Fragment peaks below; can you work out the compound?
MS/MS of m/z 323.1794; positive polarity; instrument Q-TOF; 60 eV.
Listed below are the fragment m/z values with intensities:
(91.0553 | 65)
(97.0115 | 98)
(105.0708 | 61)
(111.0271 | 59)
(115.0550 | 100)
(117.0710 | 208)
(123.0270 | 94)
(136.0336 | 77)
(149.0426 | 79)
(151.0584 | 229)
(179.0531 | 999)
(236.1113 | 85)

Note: [M+H]+ assumed; M = 323.1794 - 1.0073 = 322.1721 Da.
My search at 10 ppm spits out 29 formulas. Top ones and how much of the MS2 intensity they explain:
C17H26N2O2S +1.9 ppm, 96%
C12H27ClN6S +4.6 ppm, 58%
C14H24F2N2O4 +5.3 ppm, 71%
C12H24F2N6S -9.3 ppm, 78%
Since C17H26N2O2S explains more fragment intensity than any rival, it was chosen (+1.9 ppm, RDBE 6).
My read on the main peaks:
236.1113 C13H18NOS+, loss of morpholine (C4H9NO)
179.0531 C10H11OS+, loss of C7H16N2O
151.0584 C9H11S+, loss of C8H16N2O2
149.0426 C9H9S+, loss of C8H18N2O2
136.0336 C8H8S+, loss of C9H19N2O2
123.0270 C7H7S+, loss of C10H20N2O2
111.0271 C6H7S+, loss of C11H20N2O2
97.0115 C5H5S+, loss of C12H22N2O2
Substructure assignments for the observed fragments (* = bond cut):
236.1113 *CC(C)NC(=O)c1csc2c1CCC(C)C2
179.0531 *C(=O)c1csc2c1CCC(C)C2
151.0584 *c1csc2c1CCC(C)C2
149.0426 *c1csc2c1CCC(C)C2
Solution: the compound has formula C17H26N2O2S and SMILES CC1CCc2c(C(=O)NC(C)CN3CCOCC3)csc2C1.
